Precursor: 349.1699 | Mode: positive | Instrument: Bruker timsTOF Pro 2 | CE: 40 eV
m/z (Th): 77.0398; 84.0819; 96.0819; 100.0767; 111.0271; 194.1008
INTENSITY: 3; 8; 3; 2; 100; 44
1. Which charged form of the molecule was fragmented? [M+H]+
2. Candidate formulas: C17H24N4O2S (+1.8 ppm), C16H26ClF5 (-4.9 ppm), C14H28N4O2S2 (-7.9 ppm); 58 CHNOPSFCl formulas within 10 ppm
3. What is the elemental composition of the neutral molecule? C17H24N4O2S
4. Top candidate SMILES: CCOC(=O)c1c[nH]n(C2CCN(CCc3cccs3)CC2)c1=N
